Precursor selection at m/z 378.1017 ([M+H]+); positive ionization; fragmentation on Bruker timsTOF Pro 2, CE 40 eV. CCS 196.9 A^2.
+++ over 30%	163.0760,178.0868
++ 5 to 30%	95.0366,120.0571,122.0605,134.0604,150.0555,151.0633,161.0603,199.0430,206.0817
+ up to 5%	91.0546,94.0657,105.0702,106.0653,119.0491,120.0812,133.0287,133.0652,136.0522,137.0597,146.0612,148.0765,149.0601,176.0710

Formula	C18H19NO6S
Rdbe	10
Smiles	CC(Oc1ccc(S(C)(=O)=O)cc1)C(=O)Nc1ccc2c(c1)OCCO2
Name	N-(2,3-dihydro-1,4-benzodioxin-6-yl)-2-(4-methanesulfonylphenoxy)propanamide
